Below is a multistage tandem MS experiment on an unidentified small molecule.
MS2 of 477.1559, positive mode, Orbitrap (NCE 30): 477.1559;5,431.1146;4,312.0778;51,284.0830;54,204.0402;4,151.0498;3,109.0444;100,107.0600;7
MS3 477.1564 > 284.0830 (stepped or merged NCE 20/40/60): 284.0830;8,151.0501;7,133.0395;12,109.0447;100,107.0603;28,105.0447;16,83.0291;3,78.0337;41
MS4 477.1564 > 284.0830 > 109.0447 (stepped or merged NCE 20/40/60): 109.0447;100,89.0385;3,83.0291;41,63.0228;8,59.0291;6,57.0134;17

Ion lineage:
C25H22FN4O5+ -(C10H11NO3)-> C15H11FN3O2+ -(C8H5N3O2)-> C7H6F+
- Adduct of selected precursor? [M+H]+
- Elemental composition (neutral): C25H21FN4O5
- Canonical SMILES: CCOC(=O)c1ccccc1NC(=O)Cn1c(=O)n(Cc2ccc(F)cc2)c(=O)c2ncccc21
